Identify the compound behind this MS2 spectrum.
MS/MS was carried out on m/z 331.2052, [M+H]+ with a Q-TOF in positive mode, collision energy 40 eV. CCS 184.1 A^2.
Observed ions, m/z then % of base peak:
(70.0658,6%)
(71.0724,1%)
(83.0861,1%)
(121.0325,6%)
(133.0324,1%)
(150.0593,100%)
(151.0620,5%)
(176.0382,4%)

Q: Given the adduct [M+H]+, what is the neutral mass? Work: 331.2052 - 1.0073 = 330.1979 Da.
Accurate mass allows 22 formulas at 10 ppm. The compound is C16H30N2O3S (+0.6 ppm, 3 rings plus double bonds).
Consistent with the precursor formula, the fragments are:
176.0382 C6H10NO3S+, loss of C10H21N
150.0593 C5H12NO2S+, loss of C11H19NO
121.0325 C4H9O2S+, loss of C12H22N2O
70.0658 C4H8N+, loss of C12H23NO3S; pyrrolinium (proline/pyrrolidine immonium)
This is 3-methanesulfonyl-N-{[4-(propan-2-yl)cyclohexyl]methyl}pyrrolidine-1-carboxamide (C16H30N2O3S): CC(C)C1CCC(CNC(=O)N2CCC(S(C)(=O)=O)C2)CC1
